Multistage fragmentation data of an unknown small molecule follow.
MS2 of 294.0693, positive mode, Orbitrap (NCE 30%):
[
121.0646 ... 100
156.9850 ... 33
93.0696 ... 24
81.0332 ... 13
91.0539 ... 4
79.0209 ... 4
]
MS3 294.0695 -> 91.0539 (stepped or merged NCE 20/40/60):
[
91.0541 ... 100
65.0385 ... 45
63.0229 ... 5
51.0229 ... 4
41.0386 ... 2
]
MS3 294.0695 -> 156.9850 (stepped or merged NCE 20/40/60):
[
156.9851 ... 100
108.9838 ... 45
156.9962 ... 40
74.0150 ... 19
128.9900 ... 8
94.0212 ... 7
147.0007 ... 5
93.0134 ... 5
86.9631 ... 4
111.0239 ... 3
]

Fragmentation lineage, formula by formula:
C15H14ClFNO2+ -(C8H7ClFNO2)-> C7H7+
C15H14ClFNO2+ -(C8H11NO)-> C7H3ClFO+
- Which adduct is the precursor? [M+H-H2O]+
- Molecular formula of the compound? C15H15ClFNO3
- Annotation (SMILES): CC(O)(CNC(=O)c1c(F)cccc1Cl)Cc1ccco1
